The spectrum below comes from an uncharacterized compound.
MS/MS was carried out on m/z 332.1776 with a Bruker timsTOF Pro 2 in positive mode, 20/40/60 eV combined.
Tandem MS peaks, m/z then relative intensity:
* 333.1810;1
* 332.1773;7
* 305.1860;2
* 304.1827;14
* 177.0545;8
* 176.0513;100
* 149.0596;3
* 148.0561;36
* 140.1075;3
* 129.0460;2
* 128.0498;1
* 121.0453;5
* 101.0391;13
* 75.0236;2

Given [M+H]+, one obtains M = 332.1776 - 1.0073 = 331.1703 Da.
Q: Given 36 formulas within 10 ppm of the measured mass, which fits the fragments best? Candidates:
C18H22FN3O2 +2.2 ppm, 98%
C8H20F3N9O2 +3.4 ppm, 82%
C13H25N5O3S +7.6 ppm, 75%
Fragment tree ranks C18H22FN3O2 first (+2.2 ppm, RDBE 9).
Fragment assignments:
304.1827 C17H23FN3O+, loss of carbon monoxide (CO)
176.0513 C10H7FNO+, loss of C8H16N2O
148.0561 C9H7FN+, loss of C9H16N2O2
121.0453 C8H6F+, loss of C10H17N3O2
Conclusion: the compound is CCCC1(C)C(=O)NCCN1Cc1ccc(-c2ncco2)cc1F, formula C18H22FN3O2.
